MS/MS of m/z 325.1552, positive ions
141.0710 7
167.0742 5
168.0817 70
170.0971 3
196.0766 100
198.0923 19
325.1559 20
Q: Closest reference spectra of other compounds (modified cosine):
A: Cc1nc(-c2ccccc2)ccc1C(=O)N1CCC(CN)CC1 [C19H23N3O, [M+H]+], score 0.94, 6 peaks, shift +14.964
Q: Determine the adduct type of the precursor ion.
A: [M+H]+
Q: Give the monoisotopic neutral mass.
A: 324.1474
Q: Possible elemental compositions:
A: C12H20N8OS (-0.5 ppm), C19H20N2O3 (+1.6 ppm), C15H24F3O2P (+4.1 ppm), C9H18F6N6 (-5.5 ppm); 42 CHNOPSFCl formulas within 10 ppm
Q: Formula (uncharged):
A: C19H20N2O3
Q: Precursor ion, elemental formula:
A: C19H21N2O3+
Q: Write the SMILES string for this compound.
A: Cc1nc(-c2ccccc2)ccc1C(=O)N1CCCC(C(=O)O)C1
Q: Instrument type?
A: Bruker timsTOF Pro 2
Q: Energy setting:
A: 40 eV
Q: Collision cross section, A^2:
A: 178.9
